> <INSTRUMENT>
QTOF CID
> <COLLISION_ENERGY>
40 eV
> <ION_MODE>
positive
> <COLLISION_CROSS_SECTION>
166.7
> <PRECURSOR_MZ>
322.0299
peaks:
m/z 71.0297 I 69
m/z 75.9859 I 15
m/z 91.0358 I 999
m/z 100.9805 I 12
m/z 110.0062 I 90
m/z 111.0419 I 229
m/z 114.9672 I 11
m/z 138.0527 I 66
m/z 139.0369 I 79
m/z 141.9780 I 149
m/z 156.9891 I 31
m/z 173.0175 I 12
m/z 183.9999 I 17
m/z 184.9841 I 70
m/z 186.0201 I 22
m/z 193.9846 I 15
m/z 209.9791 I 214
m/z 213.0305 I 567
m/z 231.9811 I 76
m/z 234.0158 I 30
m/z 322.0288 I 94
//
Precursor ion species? [M+H]+. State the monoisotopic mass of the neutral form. 321.0217. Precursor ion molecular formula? C11H11F3N3OS2+. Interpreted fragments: 234.0158 C10H8N3S2+, 209.9791 C7H4N3OS2+, 139.0369 C5H6F3O+, 138.0527 C5H7F3N+, 111.0419 C4H6F3+, 91.0358 C4H5F2+, 71.0297 C4H4F+. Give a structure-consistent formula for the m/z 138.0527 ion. C5H7F3N+. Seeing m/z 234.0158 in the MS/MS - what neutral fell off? CH3F3O. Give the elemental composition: C11H10F3N3OS2. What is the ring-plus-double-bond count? 7. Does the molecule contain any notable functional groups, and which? amide, thiophene, trifluoromethyl. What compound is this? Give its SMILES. CC(C)(C(=O)Nc1nc(-c2ccsc2)ns1)C(F)(F)F. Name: 3,3,3-trifluoro-2,2-dimethyl-N-[3-(thiophen-3-yl)-1,2,4-thiadiazol-5-yl]propanamide.
